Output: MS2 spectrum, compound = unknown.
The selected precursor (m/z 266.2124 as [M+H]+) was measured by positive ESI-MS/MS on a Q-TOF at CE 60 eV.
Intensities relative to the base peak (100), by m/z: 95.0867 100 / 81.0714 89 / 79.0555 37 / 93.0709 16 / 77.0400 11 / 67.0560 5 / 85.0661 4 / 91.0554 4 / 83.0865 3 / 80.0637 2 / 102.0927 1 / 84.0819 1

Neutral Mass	265.2042
Precursor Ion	C16H28NO2+
Fragments	95.0867 C7H11+, 93.0709 C7H9+, 91.0554 C7H7+, 85.0661 C5H9O+, 81.0714 C6H9+, 79.0555 C6H7+, 67.0560 C5H7+
Formula	C16H27NO2
Rdbe	4
Groups	amide
Smiles	O=C(NC1CCCOC1)C1CCC2CCCCC2C1
